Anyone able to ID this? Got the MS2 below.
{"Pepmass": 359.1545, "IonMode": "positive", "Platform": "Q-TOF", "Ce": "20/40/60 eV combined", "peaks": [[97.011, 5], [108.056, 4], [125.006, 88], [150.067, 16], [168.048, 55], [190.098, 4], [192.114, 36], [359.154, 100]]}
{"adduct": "[M+H]+", "formula": "C18H22N4O2S", "smiles": "Cc1ccsc1C(=O)N1CCOC(c2ccnc(N3CCCC3)n2)C1"}
